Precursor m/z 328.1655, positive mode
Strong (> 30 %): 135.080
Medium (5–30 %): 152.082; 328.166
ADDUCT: [M+H]+
NEUTRAL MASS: 327.1583
CANDIDATE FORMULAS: C18H21N3O3 (-0.2 ppm), C11H21N9OS (-2.3 ppm), C12H22N7O2P (+2.9 ppm); 17 CHNOPSFCl formulas within 5 ppm
FORMULA: C18H21N3O3
SMILES: CCCc1nc(-c2noc(CC(C)c3ccccc3OC)n2)co1
INSTRUMENT: Orbitrap ID-X
COLLISION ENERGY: NCE 20
